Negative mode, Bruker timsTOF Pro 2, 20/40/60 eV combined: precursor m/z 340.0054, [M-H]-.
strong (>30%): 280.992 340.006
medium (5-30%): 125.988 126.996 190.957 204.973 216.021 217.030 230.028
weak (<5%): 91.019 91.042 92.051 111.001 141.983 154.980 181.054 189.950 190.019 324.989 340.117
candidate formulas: C14H12ClNO5S (+0.6 ppm), C8H15F3NO4PS2 (-1.6 ppm), C9H6F3N3O8 (+5.8 ppm), C12H9ClFN5O2S (-6.7 ppm), C15H2F3N5O2 (-9.9 ppm); 108 CHNOPSFCl formulas within 10 ppm
formula: C14H12ClNO5S
fragments: 280.992 C12H8ClNO3S-, 230.028 C12H8NO2S-, 204.973 C7H6ClO3S-, 190.957 C6H4ClO3S-, 126.996 C6H4ClO-
name: 3-(4-chloro-3-methoxybenzenesulfonamido)benzoic acid
smiles: COc1cc(S(=O)(=O)Nc2cccc(C(=O)O)c2)ccc1Cl
